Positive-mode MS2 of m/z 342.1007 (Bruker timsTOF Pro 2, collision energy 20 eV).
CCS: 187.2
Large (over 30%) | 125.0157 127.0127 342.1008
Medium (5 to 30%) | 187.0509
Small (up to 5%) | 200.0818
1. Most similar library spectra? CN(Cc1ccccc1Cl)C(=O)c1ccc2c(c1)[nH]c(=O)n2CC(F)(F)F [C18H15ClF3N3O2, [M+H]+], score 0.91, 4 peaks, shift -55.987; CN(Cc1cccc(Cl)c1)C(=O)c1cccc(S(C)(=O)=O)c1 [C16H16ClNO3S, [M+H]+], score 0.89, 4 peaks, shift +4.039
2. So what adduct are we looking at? [M+H]+
3. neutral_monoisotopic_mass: 341.0931
4. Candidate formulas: C11H21ClF4NO2P (-0.1 ppm), C18H16ClN3O2 (+0.9 ppm), C14H20N3O3PS (-8.4 ppm); 77 CHNOPSFCl formulas within 10 ppm
5. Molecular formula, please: C18H16ClN3O2
6. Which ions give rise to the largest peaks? 187.0509 C10H7N2O2+, 125.0157 C7H6Cl+
7. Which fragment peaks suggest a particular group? 125.0157 = chlorobenzyl
8. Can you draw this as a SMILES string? Cc1noc(-c2ccc(C(=O)N(C)Cc3ccc(Cl)cc3)cc2)n1
